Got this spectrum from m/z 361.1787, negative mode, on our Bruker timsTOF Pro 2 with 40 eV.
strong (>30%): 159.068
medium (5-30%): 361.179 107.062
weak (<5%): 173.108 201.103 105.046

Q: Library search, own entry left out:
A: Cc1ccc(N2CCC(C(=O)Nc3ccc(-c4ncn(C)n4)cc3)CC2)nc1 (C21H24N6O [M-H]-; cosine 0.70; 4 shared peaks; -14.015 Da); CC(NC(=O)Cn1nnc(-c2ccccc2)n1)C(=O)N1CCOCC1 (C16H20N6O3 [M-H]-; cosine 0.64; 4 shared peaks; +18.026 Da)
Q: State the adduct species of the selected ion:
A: [M-H]-
Q: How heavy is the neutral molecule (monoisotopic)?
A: 362.1855
Q: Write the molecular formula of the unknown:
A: C20H22N6O
Q: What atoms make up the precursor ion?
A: C20H21N6O-
Q: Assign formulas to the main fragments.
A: 173.108 C11H13N2-, 159.068 C8H7N4-, 107.062 C6H7N2-
Q: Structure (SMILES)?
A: Cc1ccc(N2CCC(C(=O)Nc3ccc(-n4nccn4)cc3)CC2)nc1
Q: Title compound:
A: 1-(5-methylpyridin-2-yl)-N-[4-(2H-1,2,3-triazol-2-yl)phenyl]piperidine-4-carboxamide
